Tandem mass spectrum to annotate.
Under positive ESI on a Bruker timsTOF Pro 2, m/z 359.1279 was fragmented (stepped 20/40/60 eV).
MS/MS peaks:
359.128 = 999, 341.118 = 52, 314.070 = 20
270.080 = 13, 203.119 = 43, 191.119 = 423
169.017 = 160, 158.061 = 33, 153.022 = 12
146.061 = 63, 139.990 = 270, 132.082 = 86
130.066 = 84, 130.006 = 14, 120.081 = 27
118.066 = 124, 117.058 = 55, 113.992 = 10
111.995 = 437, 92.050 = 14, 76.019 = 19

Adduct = [M+H]+
Formula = C18H19ClN4O2
Smiles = CCN1C(=O)CC(CNC(=O)c2ccc(Cl)cn2)C1c1cccnc1
